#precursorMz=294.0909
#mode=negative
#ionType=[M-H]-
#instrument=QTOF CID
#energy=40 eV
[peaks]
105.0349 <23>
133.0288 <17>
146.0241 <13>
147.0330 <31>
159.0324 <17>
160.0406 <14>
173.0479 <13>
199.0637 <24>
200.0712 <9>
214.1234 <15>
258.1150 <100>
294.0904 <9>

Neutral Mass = 295.0975
Precursor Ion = C15H17ClNO3-
Fragments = 258.1150 C15H16NO3-, 199.0637 C12H9NO2-, 147.0330 C8H5NO2-, 133.0288 C8H5O2-, 105.0349 C7H5O-
Neutral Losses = ClH (hydrogen chloride) to 258.1150
Formula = C15H18ClNO3
Rdbe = 7
Groups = amide, phenol, alcohol, benzene ring, pyrrolidine, aryl chloride
Smiles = O=C(Cc1ccc(O)cc1Cl)N1CC2CCC(O)C2C1
